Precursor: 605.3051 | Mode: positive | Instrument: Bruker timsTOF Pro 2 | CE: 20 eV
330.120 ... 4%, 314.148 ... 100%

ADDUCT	[2M+Na]+
FORMULA	C15H21N3O3
PRECURSOR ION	C30H42N6NaO6+
FRAGMENTS	314.148 C15H21N3NaO3+
RDBE	7
